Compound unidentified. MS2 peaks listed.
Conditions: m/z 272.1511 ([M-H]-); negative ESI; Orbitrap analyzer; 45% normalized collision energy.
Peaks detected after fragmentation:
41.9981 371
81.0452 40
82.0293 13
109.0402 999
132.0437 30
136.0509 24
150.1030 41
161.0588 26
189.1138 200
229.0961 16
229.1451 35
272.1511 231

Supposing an [M-H]- ion, M works out to 272.1511 + 1.0073 = 273.1584 Da.
Tolerance 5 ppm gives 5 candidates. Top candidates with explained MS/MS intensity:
C14H27NS2 -0.4 ppm, 1%
C14H19N5O -2.1 ppm, 100%
C9H19F4N5 +2.6 ppm, 2%
C13H23NO5 +2.8 ppm, 21%
C6H21ClFN9 -3.2 ppm, 3%
Only C14H19N5O explains m/z 109.0402, assigning it to C5H5N2O-; C13H23NO5 does not.
Taking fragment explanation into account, C14H19N5O ranks highest (-2.1 ppm; RDBE 8).
Annotated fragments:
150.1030 C8H12N3-, loss of C6H6N2O
109.0402 C5H5N2O-, loss of C9H13N3
81.0452 C4H5N2-, loss of C10H13N3O
41.9981 CNO-, loss of C13H18N4; cyanate
Fragment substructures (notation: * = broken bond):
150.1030 *Nc1cc(CC(C)C)ncn1
109.0402 *c1nc(C)cc(=O)[nH]1
81.0452 *c1cc(*)ncn1
Identified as Cc1cc(=O)[nH]c(CNc2cc(CC(C)C)ncn2)n1 (molecular formula C14H19N5O).
